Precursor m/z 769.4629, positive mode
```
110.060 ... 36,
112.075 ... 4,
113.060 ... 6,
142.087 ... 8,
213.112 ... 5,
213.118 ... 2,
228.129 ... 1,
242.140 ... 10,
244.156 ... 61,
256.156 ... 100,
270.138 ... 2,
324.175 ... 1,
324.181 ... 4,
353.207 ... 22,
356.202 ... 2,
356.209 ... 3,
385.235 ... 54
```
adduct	[2M+H]+
formula	C20H28N6O2
precursor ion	C40H57N12O4+
smiles	c1c(-c2ccnc(C3CCN(C(=O)C4(COC)CCNC4)CC3)n2)cnn1C
name	2-{1-[3-(methoxymethyl)pyrrolidine-3-carbonyl]piperidin-4-yl}-4-(1-methyl-1H-pyrazol-4-yl)pyrimidine
instrument	Bruker timsTOF Pro 2
collision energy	60 eV
ccs	279.3
